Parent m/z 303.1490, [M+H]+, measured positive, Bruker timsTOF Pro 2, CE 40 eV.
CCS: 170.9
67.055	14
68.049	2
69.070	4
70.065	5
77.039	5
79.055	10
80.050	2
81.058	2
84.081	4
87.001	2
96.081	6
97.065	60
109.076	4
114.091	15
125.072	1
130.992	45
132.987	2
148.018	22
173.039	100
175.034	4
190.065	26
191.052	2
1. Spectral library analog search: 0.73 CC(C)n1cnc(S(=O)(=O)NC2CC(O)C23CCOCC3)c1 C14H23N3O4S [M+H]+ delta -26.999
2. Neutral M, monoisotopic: 302.1413
3. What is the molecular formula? C12H22N4O3S
4. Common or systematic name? N-[4-(aminomethyl)oxan-4-yl]-1-(propan-2-yl)-1H-imidazole-4-sulfonamide
5. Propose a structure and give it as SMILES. CC(C)n1cnc(S(=O)(=O)NC2(CN)CCOCC2)c1
